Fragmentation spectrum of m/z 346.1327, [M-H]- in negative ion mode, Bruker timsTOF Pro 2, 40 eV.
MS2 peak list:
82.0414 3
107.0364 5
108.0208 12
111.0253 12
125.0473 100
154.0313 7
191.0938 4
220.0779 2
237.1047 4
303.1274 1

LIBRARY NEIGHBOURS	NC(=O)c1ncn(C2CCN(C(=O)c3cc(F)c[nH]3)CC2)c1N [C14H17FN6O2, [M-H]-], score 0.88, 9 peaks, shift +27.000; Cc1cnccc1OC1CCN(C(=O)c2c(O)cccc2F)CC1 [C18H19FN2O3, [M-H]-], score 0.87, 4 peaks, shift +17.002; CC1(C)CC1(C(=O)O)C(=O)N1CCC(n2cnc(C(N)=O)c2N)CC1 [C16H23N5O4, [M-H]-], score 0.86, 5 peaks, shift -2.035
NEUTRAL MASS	347.1394
FORMULA	C16H18FN5O3
PRECURSOR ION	C16H17FN5O3-
FRAGMENTS	125.0473 C4H5N4O-; 111.0253 C6H4FO-; 108.0208 C4H2N3O-
NAME	5-amino-1-[1-(2-fluoro-6-hydroxybenzoyl)piperidin-4-yl]-1H-imidazole-4-carboxamide
SMILES	NC(=O)c1ncn(C2CCN(C(=O)c3c(O)cccc3F)CC2)c1N
